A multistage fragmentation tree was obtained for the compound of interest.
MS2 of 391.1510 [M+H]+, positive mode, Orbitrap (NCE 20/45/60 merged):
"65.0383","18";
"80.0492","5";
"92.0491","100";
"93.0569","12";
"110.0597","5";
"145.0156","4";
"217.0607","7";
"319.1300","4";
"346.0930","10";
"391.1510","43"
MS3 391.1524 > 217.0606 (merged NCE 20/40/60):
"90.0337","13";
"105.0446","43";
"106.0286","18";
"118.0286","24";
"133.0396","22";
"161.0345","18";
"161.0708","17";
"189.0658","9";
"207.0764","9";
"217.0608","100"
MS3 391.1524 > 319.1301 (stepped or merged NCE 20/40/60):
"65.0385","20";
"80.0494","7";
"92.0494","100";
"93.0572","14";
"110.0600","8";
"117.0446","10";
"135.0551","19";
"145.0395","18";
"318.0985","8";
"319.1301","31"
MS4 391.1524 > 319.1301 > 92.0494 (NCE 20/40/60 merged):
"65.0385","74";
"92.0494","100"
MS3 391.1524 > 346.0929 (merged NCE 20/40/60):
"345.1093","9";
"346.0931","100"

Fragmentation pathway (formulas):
C20H19N6O3+ -(C9H10N4)-> C11H9N2O3+
C20H19N6O3+ -(C3H4O2)-> C17H15N6O+ -(C11H9N5O)-> C6H6N+
C20H19N6O3+ -(C2H7N)-> C18H12N5O3+
Formula	C20H18N6O3
Smiles	c1(=O)[nH]c2cc(C(=O)Nc3cnn(Cc4cccnc4)c3)ccc2c(=O)n1CC
